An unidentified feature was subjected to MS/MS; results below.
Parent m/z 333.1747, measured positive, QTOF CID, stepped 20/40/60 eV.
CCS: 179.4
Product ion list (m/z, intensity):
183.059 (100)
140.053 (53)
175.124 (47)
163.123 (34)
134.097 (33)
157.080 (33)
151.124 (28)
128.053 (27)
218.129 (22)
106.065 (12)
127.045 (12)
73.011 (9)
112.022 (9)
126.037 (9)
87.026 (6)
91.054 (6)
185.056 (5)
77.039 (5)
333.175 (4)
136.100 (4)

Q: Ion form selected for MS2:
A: [M+H]+
Q: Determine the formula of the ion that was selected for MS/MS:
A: C17H25N4OS+
Q: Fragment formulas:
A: 183.059 C8H11N2OS+, 175.124 C11H15N2+, 140.053 C7H10NS+
Q: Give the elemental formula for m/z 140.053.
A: C7H10NS+
Q: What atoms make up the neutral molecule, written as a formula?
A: C17H24N4OS
Q: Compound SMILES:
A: Cc1cnc(C(C)CNC(=O)NCc2cccc(N(C)C)c2)s1
Q: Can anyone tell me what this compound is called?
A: 1-{[3-(dimethylamino)phenyl]methyl}-3-[2-(5-methyl-1,3-thiazol-2-yl)propyl]urea
